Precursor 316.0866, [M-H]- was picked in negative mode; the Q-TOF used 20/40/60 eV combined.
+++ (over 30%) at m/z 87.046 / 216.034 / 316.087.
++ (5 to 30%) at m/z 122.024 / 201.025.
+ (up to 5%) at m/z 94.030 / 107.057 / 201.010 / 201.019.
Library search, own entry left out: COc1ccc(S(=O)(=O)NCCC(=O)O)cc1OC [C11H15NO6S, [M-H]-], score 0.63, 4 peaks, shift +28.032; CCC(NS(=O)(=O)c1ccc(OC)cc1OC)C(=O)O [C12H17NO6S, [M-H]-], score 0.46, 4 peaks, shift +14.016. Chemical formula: C13H19NO6S. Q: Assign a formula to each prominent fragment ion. 216.034 C8H10NO4S-, 201.025 C8H9O4S-, 201.010 C7H7NO4S-, 87.046 C4H7O2-. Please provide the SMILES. O(C)C(=O)C(C)CNS(=O)(=O)c1ccc(OC)c(OC)c1.
